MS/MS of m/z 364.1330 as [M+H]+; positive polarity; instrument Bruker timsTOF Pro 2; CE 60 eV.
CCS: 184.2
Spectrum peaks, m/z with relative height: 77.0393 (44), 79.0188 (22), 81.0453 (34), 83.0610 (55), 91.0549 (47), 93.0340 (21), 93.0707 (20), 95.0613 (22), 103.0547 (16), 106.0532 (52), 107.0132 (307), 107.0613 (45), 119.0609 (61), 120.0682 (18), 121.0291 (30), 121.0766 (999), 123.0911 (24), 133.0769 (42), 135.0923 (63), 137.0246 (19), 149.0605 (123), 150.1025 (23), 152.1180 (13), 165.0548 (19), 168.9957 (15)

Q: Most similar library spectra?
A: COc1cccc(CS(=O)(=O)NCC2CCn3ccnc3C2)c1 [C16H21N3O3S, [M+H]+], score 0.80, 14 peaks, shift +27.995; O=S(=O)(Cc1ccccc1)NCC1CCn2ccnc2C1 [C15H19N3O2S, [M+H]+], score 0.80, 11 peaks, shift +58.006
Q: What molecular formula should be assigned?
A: C17H21N3O4S
Q: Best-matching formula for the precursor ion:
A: C17H22N3O4S+
Q: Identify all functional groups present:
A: sulfonamide, benzene ring, imidazole
Q: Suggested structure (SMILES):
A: O=S(=O)(NCC1CCn2ccnc2C1)c1ccc2c(c1)OCCCO2
